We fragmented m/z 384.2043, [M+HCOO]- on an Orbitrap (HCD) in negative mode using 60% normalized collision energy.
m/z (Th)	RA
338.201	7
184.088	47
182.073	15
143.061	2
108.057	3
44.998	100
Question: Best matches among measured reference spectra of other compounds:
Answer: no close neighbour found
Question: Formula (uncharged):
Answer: C19H25N5O
Question: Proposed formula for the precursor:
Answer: C20H26N5O3-
Question: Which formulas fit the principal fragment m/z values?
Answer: 184.088 C11H10N3-, 182.073 C11H8N3-, 108.057 C5H6N3-
Question: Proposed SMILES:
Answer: Cc1ccc(Nc2cccc(C(=O)NCC3(C)CCNCC3)c2)nn1
Question: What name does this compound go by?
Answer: N-[(4-methylpiperidin-4-yl)methyl]-3-[(6-methylpyridazin-3-yl)amino]benzamide
